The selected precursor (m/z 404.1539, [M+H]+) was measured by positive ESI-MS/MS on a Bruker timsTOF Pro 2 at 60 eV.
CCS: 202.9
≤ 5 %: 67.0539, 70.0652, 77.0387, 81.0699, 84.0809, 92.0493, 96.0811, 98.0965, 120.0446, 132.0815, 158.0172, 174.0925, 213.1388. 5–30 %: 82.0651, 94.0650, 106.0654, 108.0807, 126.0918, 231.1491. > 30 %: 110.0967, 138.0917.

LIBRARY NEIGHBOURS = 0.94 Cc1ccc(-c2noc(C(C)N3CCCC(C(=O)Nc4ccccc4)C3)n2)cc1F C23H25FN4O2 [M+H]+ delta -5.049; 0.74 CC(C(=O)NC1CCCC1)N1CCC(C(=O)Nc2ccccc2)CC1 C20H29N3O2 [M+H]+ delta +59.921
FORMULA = C21H23ClFN3O2
DIAGNOSTIC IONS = 84.0809 = tetrahydropyridinium (piperidine type)
SMILES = CC(C(=O)Nc1ccc(F)cc1Cl)N1CCC(C(=O)Nc2ccccc2)CC1
